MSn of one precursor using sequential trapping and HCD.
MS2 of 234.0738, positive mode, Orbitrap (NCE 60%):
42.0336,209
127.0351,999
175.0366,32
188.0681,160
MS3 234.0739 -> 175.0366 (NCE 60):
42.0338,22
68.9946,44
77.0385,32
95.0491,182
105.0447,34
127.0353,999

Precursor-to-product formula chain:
C10H11F3NO2+ -(C2H5NO)-> C8H6F3O+
Which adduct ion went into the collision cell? [M+H]+. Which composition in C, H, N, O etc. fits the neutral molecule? C10H10F3NO2. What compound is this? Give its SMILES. CNC(C(=O)O)c1ccc(C(F)(F)F)cc1.
